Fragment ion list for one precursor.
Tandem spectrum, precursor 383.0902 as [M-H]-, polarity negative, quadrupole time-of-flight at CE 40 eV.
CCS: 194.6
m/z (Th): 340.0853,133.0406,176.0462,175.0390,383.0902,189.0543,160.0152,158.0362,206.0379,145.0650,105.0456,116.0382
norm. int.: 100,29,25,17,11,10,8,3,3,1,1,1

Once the [M-H]- adduct is accounted for, M = 383.0902 + 1.0073 = 384.0975 Da.
Tolerance 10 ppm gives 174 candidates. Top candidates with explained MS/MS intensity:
C20H12N6O3 +1.0 ppm, 100%
C12H13F5N6O3 +1.4 ppm, 100%
C14H18Cl2N8O -1.5 ppm, 100%
C19H17ClN4O3 -3.8 ppm, 100%
C19H17ClN4O3 or C20H12N6O3? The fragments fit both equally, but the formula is C19H17ClN4O3 (-3.8 ppm, RDBE 13).
Fragments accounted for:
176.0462 C8H6N3O2-, loss of C11H10ClNO
160.0152 C7H2N3O2-, loss of C12H14ClNO
Structural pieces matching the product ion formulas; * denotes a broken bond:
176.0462 *c1cc(C)c2c(=O)[nH]c(O)nc2n1
160.0152 *c1cc(*)c2c(=O)[nH]c(O)nc2n1
What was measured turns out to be Cc1cc(C(=O)NCC2(c3cccc(Cl)c3)CC2)nc2nc(O)[nH]c(=O)c12, i.e. C19H17ClN4O3.
